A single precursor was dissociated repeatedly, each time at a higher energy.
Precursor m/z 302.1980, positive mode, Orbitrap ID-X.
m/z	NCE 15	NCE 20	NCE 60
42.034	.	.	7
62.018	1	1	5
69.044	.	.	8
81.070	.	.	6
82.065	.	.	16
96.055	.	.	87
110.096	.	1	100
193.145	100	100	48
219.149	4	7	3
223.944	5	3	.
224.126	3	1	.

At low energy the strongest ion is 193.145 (C10H17N4+), but at high energy 110.096 (C7H12N+) outgrows it.
- Which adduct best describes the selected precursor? [M+H]+
- Major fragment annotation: 193.145 C10H17N4+; 110.096 C7H12N+; 96.055 C4H6N3+; 82.065 C5H8N+
- What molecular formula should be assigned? C16H23N5O
- Structure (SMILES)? Cc1cccnc1OCC1CCN(Cc2nncn2C)CC1
- Common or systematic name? 3-methyl-2-({1-[(4-methyl-4H-1,2,4-triazol-3-yl)methyl]piperidin-4-yl}methoxy)pyridine
